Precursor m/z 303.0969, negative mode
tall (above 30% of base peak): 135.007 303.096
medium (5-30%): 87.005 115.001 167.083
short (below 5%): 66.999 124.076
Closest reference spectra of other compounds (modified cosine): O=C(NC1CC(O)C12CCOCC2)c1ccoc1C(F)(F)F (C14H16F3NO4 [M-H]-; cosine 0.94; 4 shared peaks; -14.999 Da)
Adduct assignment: [M-H]-
Composition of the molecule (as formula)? C13H15F3N2O3
Report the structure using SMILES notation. CC1(C)NC(=O)CCC1NC(=O)c1ccoc1C(F)(F)F
Instrument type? Bruker timsTOF Pro 2
CE: 20/40/60 eV combined
